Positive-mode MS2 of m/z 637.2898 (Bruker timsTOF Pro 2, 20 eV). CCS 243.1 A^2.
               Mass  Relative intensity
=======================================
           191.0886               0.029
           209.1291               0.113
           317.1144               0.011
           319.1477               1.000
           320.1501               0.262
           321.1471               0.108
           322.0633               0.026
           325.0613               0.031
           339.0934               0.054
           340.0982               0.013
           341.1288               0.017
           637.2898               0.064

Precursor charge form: [2M+H]+. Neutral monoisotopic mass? 318.1402. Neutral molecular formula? C17H22N2O2S. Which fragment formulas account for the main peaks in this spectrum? 319.1477 C17H23N2O2S+; 209.1291 C11H17N2O2+. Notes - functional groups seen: amide; lactam; thiophene. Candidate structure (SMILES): O=C1CCC(C(=O)N2CCCCCC2C=Cc2cccs2)N1.
